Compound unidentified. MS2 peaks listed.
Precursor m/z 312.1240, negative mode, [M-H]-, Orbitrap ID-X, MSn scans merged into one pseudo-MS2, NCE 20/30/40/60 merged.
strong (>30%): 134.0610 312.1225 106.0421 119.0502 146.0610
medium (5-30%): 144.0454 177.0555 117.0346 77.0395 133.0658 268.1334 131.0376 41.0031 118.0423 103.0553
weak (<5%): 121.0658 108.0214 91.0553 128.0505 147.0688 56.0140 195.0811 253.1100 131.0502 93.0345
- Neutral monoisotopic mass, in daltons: 313.1314
- formula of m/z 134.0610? C8H8NO-
- Based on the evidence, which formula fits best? C18H19NO4
- What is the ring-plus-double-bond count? 10
- Can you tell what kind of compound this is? Organic acids and derivatives > Carboxylic acids and derivatives > Amino acids, peptides, and analogues
- Which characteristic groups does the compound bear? carboxylic acid, amide, methoxy, benzene ring
- Connectivity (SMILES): c1ccc(OC)c(CC(C(=O)O)N(C)C(=O)c2ccccc2)c1
